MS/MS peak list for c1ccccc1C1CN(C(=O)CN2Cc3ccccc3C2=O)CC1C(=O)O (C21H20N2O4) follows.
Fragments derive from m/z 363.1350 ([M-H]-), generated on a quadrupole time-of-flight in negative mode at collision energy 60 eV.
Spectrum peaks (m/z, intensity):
91.0549 : 3
115.0554 : 19
117.0711 : 100
144.0445 : 8
CCS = 192.3
